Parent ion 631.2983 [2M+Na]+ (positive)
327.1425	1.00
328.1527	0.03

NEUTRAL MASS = 304.1535
FORMULA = C15H20N4O3
RDBE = 8
INSTRUMENT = Bruker timsTOF Pro 2
COLLISION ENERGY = 20 eV
CCS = 255.2
